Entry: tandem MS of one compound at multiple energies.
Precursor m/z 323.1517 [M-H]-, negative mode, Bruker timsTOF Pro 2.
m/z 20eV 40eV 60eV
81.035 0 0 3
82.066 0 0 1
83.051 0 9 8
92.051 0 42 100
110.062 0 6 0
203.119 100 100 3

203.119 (C12H15N2O-) is most intense at low collision energy but is overtaken by 92.051 (C6H6N-) at high collision energy.
1. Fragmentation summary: 203.119 C12H15N2O-, 92.051 C6H6N-
2. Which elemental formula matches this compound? C18H20N4O2
3. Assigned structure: O=C(Nc1ccccc1)C1CCCN(C(=O)Nc2ccncc2)C1
